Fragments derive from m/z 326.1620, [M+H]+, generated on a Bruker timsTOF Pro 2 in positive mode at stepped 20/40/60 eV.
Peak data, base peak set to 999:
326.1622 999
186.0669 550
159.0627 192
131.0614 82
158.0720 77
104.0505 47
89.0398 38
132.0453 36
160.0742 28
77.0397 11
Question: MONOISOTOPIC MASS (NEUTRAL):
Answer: 325.1539
Question: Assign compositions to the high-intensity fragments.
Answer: 186.0669 C10H8N3O+, 158.0720 C9H8N3+, 132.0453 C8H6NO+, 104.0505 C7H6N+, 89.0398 C7H5+
Question: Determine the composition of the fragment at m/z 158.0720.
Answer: C9H8N3+
Question: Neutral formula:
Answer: C17H19N5O2
Question: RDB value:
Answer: 11
Question: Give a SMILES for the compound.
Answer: N1CC2C(CCCN2C(=O)c2ccc(-n3cncn3)cc2C)C1=O
